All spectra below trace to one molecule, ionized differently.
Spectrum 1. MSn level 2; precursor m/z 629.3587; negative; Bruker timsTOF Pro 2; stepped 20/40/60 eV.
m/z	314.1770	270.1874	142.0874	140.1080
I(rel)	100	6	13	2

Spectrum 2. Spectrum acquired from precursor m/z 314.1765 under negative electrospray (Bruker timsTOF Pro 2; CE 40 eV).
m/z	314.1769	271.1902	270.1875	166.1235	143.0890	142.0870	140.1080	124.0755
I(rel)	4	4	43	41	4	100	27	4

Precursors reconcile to 315.1830 from 629.3587 as [2M-H]-; 315.1838 from 314.1765 as [M-H]-.
Question: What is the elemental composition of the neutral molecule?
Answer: C19H25NO3
Question: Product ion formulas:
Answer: from the [2M-H]- precursor, 314.1770 C19H24NO3-; 270.1874 C18H24NO-; 142.0874 C7H12NO2-
Question: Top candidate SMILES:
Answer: c12ccccc1CCC(CC(=O)N1CCC(C(=O)O)C(C)C1)C2
